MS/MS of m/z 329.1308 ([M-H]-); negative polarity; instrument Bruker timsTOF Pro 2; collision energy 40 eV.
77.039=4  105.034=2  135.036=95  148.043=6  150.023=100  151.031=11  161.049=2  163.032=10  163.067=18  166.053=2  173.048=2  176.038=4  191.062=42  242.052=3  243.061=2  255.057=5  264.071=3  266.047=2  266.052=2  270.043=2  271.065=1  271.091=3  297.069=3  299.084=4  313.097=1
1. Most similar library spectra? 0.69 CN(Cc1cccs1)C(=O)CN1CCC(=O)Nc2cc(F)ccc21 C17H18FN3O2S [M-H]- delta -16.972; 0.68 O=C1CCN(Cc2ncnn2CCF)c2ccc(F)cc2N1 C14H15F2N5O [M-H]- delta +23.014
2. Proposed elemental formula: C18H19FN2O3
3. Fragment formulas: 163.067 C9H8FN2-; 163.032 C8H4FN2O-; 151.031 C7H4FN2O-; 150.023 C7H3FN2O-; 135.036 C7H4FN2-
4. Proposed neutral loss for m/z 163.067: C9H10O3
5. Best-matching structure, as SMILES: COc1cccc(C(=O)Nc2ccc(F)cc2NC2CC2)c1OC
